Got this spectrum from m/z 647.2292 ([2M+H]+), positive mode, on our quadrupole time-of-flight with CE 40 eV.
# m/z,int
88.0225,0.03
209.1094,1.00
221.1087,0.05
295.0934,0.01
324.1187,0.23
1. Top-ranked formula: C15H18FN3O2S
2. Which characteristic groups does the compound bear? amide, lactam, secondary amine, thioether, benzene ring, aryl fluoride
3. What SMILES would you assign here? CN(C(=O)C1CSCN1)C1CCN(c2ccccc2F)C1=O
4. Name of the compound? N-[1-(2-fluorophenyl)-2-oxopyrrolidin-3-yl]-N-methyl-1,3-thiazolidine-4-carboxamide
